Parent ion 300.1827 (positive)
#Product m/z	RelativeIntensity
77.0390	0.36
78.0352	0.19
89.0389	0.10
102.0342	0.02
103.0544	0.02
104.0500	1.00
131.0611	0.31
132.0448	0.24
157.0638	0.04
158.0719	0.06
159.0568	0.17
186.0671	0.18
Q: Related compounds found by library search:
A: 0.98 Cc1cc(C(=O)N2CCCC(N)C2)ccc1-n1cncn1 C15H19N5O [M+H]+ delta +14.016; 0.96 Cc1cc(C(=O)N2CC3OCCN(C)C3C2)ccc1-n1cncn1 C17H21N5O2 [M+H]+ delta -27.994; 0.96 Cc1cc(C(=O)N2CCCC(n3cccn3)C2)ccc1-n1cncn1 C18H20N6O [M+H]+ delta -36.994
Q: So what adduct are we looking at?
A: [M+H]+
Q: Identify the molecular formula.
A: C16H21N5O
Q: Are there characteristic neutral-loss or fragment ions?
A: 77.0390 = phenyl
Q: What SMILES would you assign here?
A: CNC1CCN(C(=O)c2ccc(-n3cncn3)c(C)c2)CC1
Q: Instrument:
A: Bruker timsTOF Pro 2
Q: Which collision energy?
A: 60 eV
Q: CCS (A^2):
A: 179.8
